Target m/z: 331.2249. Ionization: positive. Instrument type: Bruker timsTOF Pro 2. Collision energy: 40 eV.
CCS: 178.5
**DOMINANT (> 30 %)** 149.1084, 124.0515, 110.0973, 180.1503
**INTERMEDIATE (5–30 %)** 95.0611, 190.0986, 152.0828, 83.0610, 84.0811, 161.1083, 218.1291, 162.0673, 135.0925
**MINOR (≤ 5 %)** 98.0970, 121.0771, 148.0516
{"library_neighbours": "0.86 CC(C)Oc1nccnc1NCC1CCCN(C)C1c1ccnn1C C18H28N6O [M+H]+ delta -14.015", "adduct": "[M+H]+", "candidate_formulas": "C16H30F4O2 (-1.7 ppm), C19H29F3O (+1.7 ppm), C17H26N6O (+2.5 ppm), C11H28F2N6O3 (-4.5 ppm), C12H26F4N6 (+6.4 ppm); 17 CHNOPSFCl formulas within 10 ppm", "formula": "C17H26N6O", "rdbe": "8", "smiles": "CCOc1cncc(NCC2CCCN(C)C2c2ccnn2C)n1"}
